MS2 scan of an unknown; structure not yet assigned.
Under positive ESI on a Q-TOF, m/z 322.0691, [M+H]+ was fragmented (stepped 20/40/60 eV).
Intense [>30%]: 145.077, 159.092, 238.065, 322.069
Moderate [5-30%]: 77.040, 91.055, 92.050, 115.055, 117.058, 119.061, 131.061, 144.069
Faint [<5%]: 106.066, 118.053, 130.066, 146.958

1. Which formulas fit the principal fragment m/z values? 238.065 C10H12N3O2S+, 159.092 C10H11N2+, 145.077 C9H9N2+, 144.069 C9H8N2+, 131.061 C8H7N2+
2. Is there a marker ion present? 77.040 = phenyl
3. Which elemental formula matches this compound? C14H15N3O2S2
4. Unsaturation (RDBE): 9
5. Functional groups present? sulfonamide; benzene ring; thiophene; pyrazole
6. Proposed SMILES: Cn1nc(CCNS(=O)(=O)c2cccs2)c2ccccc21
7. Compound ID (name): N-[2-(1-methyl-1H-indazol-3-yl)ethyl]thiophene-2-sulfonamide
